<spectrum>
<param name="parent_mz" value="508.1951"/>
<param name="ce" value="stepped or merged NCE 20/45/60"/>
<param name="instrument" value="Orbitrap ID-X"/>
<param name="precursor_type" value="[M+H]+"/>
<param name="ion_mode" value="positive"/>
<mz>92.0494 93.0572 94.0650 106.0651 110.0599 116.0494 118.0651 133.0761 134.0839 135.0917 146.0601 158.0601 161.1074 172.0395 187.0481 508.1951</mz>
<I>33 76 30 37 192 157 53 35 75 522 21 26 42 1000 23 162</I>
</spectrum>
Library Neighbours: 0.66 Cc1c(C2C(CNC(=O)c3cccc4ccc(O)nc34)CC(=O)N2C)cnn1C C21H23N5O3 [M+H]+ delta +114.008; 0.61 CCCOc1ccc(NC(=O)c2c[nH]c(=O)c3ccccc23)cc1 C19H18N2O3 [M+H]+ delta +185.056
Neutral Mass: 507.1882
Candidate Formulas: C14H34N7O9PS (+0.4 ppm), C23H29F4NO7 (-0.4 ppm), C27H24F3N5O2 (-0.8 ppm), C22H27F2N7O3S (+2.8 ppm), C26H30N5O2PS (+4.0 ppm); 157 CHNOPSFCl formulas within 5 ppm
Formula: C27H24F3N5O2
Fragments: 172.0395 C10H6NO2+; 161.1074 C10H13N2+; 135.0917 C8H11N2+; 133.0761 C8H9N2+; 118.0651 C8H8N+; 116.0494 C8H6N+; 106.0651 C7H8N+; 92.0494 C6H6N+
Class: Anilides
Smiles: O=C(Nc1cc(C(F)(F)F)ccc1N1CCN(Cc2ccccn2)CC1)c1ccc(-c2ccncc2)o1
Name: SPHINX31
